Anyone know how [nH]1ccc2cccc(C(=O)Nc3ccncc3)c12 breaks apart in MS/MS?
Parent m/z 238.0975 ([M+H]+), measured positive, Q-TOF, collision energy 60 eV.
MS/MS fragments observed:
- strong [30-100%]: 116.050 [C8H6N+] / 89.039 / 95.061 [C5H7N2+]
- medium [5-30%]: 78.034 [C5H4N+]
- weak [0-5%]: 90.034 / 144.045 [C9H6NO+]
